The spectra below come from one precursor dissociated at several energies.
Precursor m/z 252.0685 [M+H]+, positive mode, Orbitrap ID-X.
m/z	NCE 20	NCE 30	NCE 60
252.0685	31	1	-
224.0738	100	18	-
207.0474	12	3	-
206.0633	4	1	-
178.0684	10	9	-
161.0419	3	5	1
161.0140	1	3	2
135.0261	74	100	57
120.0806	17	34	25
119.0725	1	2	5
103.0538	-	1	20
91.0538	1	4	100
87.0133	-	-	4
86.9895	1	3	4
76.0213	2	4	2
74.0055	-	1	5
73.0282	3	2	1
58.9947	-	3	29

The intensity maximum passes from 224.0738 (C11H14NO2S+) at low energy to 91.0538 (C7H7+) at high energy.
FRAGMENTS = 224.0738 C11H14NO2S+, 207.0474 C11H11O2S+, 178.0684 C10H12NS+, 135.0261 C8H7S+, 120.0806 C8H10N+, 103.0538 C8H7+, 91.0538 C7H7+, 58.9947 C2H3S+
FORMULA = C12H13NO3S
SMILES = O=C(O)C1CSC(Cc2ccccc2)C(=O)N1
